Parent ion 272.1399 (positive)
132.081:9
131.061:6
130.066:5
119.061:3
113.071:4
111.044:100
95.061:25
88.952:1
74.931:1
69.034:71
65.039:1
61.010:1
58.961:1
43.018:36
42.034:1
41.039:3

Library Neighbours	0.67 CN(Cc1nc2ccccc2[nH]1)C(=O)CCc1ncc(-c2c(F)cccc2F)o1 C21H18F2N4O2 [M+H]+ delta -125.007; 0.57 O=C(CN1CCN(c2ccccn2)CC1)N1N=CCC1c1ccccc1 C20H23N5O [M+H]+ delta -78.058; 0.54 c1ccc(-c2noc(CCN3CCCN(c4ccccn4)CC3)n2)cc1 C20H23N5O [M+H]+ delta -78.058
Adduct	[M+H]+
Neutral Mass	271.1321
Candidate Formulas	C7H19ClFN7O (+1.0 ppm), C15H17N3O2 (+2.0 ppm), C12H18FN3O3 (-2.2 ppm), C7H21N5O4S (+4.4 ppm); 10 CHNOPSFCl formulas within 5 ppm
Formula	C15H17N3O2
Fragments	131.061 C8H7N2+; 119.061 C7H7N2+; 111.044 C6H7O2+; 69.034 C4H5O+; 43.018 C2H3O+; 41.039 C3H5+
Smiles	CC1=C(C(=O)N(C)Cc2nc3ccccc3[nH]2)CCO1
Instrument	Orbitrap ID-X
Collision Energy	NCE 60
